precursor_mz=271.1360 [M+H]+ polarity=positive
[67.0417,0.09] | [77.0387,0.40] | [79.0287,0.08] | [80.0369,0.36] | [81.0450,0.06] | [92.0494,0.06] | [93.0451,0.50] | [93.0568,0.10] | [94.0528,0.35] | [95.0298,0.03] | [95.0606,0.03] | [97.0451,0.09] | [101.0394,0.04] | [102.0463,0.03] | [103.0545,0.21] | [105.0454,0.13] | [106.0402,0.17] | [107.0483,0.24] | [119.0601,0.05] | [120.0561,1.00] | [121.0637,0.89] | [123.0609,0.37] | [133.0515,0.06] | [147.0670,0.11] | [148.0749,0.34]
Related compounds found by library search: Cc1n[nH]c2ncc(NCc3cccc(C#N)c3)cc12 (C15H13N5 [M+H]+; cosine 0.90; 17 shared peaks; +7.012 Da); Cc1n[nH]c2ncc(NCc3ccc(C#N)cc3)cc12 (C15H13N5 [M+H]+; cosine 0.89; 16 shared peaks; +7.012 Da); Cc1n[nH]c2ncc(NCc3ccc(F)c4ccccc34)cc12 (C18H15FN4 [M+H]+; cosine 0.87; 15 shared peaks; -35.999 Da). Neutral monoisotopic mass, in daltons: 270.1281. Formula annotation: C15H15FN4. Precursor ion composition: C15H16FN4+. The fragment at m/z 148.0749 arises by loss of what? C8H8F. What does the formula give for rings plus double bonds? 10. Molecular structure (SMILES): Cc1ccc(F)c(CNc2cnc3n[nH]c(C)c3c2)c1. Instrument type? Bruker timsTOF Pro 2. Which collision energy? 60 eV. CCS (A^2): 165.1.
